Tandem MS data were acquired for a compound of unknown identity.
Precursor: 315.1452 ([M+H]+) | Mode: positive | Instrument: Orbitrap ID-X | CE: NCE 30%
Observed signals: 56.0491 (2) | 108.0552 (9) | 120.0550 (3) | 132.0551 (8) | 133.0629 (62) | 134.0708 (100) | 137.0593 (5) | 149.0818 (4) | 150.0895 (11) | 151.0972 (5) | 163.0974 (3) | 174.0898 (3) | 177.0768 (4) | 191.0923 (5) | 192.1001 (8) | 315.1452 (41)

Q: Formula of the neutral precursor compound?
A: C16H18N4O3
Q: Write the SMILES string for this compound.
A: COc1ccccc1OCC(=O)NC1CN(c2cnccn2)C1
Q: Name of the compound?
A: 2-(2-methoxyphenoxy)-N-[1-(pyrazin-2-yl)azetidin-3-yl]acetamide
